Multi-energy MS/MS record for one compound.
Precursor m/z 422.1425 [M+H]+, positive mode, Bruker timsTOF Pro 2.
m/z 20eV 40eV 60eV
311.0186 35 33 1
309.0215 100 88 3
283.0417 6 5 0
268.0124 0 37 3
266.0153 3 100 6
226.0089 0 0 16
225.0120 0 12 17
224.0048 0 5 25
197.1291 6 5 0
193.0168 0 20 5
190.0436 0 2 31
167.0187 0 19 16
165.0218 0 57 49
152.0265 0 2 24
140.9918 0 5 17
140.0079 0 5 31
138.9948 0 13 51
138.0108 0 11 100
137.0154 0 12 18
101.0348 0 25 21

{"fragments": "309.0215 C12H10ClN4O2S+; 266.0153 C11H9ClN3OS+; 224.0048 C9H7ClN3S+; 190.0436 C9H8N3S+; 101.0348 C3H5N2O2+", "formula": "C19H24ClN5O2S", "smiles": "CC1CCCCC1NC(=O)NC(=O)CSc1nnc(-c2ccccc2Cl)n1C"}
